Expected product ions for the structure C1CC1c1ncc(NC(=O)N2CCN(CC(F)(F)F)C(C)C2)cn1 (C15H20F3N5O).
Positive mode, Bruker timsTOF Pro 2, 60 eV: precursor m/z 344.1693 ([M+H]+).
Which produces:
strong (>30%): 134.0354 162.0667
medium (5-30%): 79.0292 106.0416 107.0244 107.0610
weak (<5%): 80.0499 117.0457 122.0353 126.0528 134.0720 135.0556 146.0351 152.0465
Collision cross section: 185.9
